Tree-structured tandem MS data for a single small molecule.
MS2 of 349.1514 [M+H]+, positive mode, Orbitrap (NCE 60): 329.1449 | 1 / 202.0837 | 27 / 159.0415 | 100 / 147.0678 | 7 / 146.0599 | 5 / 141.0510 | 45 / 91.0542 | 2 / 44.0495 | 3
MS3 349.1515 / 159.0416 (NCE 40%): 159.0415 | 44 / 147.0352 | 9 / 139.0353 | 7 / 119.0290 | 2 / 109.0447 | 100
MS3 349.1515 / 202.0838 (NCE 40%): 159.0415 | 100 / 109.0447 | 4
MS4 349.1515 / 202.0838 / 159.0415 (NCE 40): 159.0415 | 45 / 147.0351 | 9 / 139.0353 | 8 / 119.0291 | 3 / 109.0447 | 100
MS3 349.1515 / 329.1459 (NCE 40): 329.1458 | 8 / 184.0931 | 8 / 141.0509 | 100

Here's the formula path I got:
C19H20F3N2O+, minus C11H14N2O gives C8H6F3+
C19H20F3N2O+, minus C9H9NO gives C10H11F3N+, minus C2H5N gives C8H6F3+
C19H20F3N2O+, minus FH gives C19H19F2N2O+
{"formula": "C19H19F3N2O", "smiles": "c1ccc(=O)n2c1C1CC(CN(Cc3cccc(C(F)(F)F)c3)C1)C2"}
